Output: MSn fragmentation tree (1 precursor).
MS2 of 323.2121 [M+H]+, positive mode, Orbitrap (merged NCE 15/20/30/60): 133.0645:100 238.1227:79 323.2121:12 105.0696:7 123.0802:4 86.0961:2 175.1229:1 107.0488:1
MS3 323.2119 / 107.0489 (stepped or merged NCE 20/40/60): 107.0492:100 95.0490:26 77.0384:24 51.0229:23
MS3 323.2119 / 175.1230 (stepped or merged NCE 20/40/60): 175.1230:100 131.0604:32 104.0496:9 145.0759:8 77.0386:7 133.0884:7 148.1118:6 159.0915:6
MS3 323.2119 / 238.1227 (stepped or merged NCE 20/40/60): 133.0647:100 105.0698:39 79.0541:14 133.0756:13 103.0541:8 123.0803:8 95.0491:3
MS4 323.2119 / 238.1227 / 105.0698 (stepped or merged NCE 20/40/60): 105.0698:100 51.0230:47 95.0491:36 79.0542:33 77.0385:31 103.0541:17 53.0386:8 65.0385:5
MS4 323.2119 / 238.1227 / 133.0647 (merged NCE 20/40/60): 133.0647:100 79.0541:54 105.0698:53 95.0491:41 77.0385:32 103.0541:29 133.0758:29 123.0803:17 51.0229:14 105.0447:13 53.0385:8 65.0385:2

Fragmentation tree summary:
C21H27N2O+, minus C10H12O gives C11H15N2+
C21H27N2O+, minus C5H11N gives C16H16NO+, minus C8H7NO gives C8H9+
C21H27N2O+, minus C5H11N gives C16H16NO+, minus C7H7N gives C9H9O+
FORMULA	C21H26N2O
SMILES	Cc1ccc(C(=O)Nc2ccc(CN3CCCCC3)cc2)cc1C
